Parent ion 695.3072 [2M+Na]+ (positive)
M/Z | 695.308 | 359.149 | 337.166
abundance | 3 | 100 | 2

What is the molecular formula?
C19H20N4O2
Determine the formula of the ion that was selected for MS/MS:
C38H40N8NaO4+
Instrument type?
Bruker timsTOF Pro 2
CE:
20 eV
CCS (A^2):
253.5
